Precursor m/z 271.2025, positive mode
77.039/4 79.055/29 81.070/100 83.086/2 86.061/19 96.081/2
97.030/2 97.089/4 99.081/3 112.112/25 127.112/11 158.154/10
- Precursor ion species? [M+H]+
- Predicted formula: C14H26N2O3
- Determine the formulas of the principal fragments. 127.112 C8H15O+; 112.112 C7H14N+; 86.061 C4H8NO+; 81.070 C6H9+; 79.055 C6H7+
- Write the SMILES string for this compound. CCOC1CC(N(C)C(=O)C2(N)CC(O)C2)C1(C)C
- MS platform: Bruker timsTOF Pro 2
- Which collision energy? 40 eV
- Collision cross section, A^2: 166.5
